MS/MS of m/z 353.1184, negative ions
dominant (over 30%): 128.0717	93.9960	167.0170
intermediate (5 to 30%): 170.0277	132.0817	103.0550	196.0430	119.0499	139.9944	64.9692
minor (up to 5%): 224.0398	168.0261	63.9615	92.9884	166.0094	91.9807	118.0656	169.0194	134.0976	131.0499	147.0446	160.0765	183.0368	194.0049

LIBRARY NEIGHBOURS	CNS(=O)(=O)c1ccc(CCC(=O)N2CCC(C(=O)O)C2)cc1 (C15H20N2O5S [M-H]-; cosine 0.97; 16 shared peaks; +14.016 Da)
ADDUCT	[M-H]-
FORMULA	C16H22N2O5S
FRAGMENTS	170.0277 C7H8NO2S-, 167.0170 C8H7O2S-, 132.0817 C9H10N-, 128.0717 C6H10NO2-, 93.9960 CH4NO2S-
SMILES	C(CC(=O)N1CCCC(C(=O)O)C1)c1ccc(S(=O)(=O)NC)cc1
INSTRUMENT	Bruker timsTOF Pro 2
COLLISION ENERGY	60 eV
CCS	173.5
